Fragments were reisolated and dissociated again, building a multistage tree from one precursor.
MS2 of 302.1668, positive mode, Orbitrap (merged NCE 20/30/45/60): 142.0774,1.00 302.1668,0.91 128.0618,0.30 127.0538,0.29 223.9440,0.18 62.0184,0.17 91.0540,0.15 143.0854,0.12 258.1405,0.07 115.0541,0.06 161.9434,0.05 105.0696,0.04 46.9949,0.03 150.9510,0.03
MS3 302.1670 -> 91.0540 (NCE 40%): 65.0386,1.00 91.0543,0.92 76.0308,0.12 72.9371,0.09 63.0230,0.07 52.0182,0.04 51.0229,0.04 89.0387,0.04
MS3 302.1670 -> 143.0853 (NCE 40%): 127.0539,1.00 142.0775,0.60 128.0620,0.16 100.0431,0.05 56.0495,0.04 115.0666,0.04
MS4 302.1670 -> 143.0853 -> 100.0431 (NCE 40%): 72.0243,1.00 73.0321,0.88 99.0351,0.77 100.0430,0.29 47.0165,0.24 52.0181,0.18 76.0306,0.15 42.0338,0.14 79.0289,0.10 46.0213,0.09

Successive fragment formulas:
C17H21FN3O+ -(C10H14FN3O)-> C7H7+
C17H21FN3O+ -(C6H10FN3O)-> C11H11+
1. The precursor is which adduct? [M+H]+
2. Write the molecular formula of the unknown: C17H20FN3O
3. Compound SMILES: CCc1ncnc(NCC2(c3ccccc3)CC(O)C2)c1F
4. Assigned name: (1s,3s)-3-{[(6-ethyl-5-fluoropyrimidin-4-yl)amino]methyl}-3-phenylcyclobutan-1-ol
